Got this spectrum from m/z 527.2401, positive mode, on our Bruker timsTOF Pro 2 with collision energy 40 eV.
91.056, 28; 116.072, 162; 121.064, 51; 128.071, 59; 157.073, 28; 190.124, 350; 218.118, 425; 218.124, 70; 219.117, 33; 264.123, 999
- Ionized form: [2M+H]+
- Suggest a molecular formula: C14H17NO4
- Please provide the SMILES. Cc1cccc(OCC(=O)N2CCCC2C(=O)O)c1
- Compound: (2R)-1-[2-(3-methylphenoxy)acetyl]pyrrolidine-2-carboxylic acid
